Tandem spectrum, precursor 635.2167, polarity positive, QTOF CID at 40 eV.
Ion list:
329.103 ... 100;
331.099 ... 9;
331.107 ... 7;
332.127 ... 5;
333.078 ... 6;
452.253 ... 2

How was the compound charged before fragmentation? [2M+Na]+
So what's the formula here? C16H19ClN2O2
